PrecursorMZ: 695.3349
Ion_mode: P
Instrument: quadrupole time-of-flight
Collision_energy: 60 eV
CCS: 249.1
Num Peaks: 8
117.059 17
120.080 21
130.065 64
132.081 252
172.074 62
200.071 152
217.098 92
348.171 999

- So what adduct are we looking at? [2M+H]+
- what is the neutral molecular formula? C21H21N3O2
- For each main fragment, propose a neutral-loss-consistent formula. 348.171 C21H22N3O2+; 217.098 C12H13N2O2+; 200.071 C12H10NO2+; 132.081 C9H10N+; 130.065 C9H8N+
- How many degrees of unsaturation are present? 13
- Elucidated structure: Cc1c(C(=O)NCC2CC2c2cccnc2)c2ccccc2n(C)c1=O
